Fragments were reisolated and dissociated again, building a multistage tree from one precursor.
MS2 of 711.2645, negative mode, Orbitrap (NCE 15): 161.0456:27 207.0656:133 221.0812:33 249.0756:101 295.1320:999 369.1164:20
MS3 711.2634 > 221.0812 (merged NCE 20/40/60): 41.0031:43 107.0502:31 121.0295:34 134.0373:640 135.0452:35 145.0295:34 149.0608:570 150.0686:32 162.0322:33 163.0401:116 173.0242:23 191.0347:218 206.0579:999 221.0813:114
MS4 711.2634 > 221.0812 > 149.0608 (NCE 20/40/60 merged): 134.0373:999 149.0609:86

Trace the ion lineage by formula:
C37H43O14- -(C25H30O10)-> C12H13O4- -(C3H4O2)-> C9H9O2-
adduct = [M+HCOO]-
formula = C36H42O12
smiles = COc1ccc(C=CC(=O)OCC2OC(OC(CCc3ccc(O)cc3)CC(=O)CCc3ccc(O)cc3)C(O)C(O)C2O)cc1OC
